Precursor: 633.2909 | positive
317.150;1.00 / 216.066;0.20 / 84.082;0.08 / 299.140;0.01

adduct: [2M+H]+
formula: C17H20N2O4
groups: amide, imide, alcohol, benzene ring, pyrrolidine
smiles: O=C1CC(Cc2ccc(C(=O)N3CCCC3CO)cc2)C(=O)N1
name: 3-({4-[(2R)-2-(hydroxymethyl)pyrrolidine-1-carbonyl]phenyl}methyl)pyrrolidine-2,5-dione
instrument: Bruker timsTOF Pro 2
collision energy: 40 eV
ccs: 233.3
